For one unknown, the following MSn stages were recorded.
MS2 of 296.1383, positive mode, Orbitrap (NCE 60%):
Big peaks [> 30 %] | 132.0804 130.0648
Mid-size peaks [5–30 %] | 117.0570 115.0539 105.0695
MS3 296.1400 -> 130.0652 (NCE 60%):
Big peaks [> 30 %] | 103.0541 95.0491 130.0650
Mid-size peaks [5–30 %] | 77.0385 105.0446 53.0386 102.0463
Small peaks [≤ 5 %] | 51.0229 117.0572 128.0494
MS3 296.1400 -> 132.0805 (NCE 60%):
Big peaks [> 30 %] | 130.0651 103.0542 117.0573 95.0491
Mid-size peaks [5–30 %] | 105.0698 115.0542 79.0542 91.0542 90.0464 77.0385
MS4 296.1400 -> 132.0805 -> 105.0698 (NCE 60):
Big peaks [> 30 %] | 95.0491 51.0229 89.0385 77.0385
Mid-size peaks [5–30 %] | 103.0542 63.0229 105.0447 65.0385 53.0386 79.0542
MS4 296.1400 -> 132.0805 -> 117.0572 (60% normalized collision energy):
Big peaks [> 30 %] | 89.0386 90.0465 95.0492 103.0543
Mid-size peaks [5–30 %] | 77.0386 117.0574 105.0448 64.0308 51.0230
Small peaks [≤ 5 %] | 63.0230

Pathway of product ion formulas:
C17H18N3O2+ -(C8H10N2O2)-> C9H8N+
C17H18N3O2+ -(C8H8N2O2)-> C9H10N+ -(CHN)-> C8H9+
C17H18N3O2+ -(C8H8N2O2)-> C9H10N+ -(CH3)-> C8H7N+
Adduct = [M+H]+
Formula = C17H17N3O2
Smiles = NC(=O)c1ccc(NC(=O)C2Cc3ccccc3CN2)cc1
